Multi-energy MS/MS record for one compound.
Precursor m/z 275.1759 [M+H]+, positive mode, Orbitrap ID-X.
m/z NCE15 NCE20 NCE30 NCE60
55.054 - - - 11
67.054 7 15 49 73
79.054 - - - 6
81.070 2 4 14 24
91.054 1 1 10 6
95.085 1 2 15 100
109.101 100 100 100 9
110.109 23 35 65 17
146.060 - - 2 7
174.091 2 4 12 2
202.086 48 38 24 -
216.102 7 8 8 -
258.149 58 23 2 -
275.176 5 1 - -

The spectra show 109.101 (C8H13+) as the strongest signal at low energy, with 95.085 (C7H11+) taking its place at high energy.
fragments: 258.149 C16H20NO2+; 202.086 C12H12NO2+; 174.091 C11H12NO+; 110.109 C8H14+; 109.101 C8H13+; 95.085 C7H11+; 91.054 C7H7+; 81.070 C6H9+
formula: C16H22N2O2
smiles: COc1cc(OC2C(C)(C)C(N)C2(C)C)ccc1C#N
